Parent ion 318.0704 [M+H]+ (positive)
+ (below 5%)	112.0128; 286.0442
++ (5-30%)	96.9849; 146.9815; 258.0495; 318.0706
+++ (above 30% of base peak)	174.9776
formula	C14H14ClF2NO3
fragments	286.0442 C13H11ClF2NO2+; 258.0495 C12H11ClF2NO+; 174.9776 C7H2ClF2O+; 146.9815 C6H2ClF2+; 112.0128 C6H2F2+
neutral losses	CH4O (methanol) to 286.0442
rdbe	7
smiles	COC(=O)C1CCN(C(=O)c2cc(F)c(F)cc2Cl)CC1
name	methyl 1-(2-chloro-4,5-difluorobenzoyl)piperidine-4-carboxylate
instrument	Bruker timsTOF Pro 2
collision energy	20/40/60 eV combined
ccs	165.6
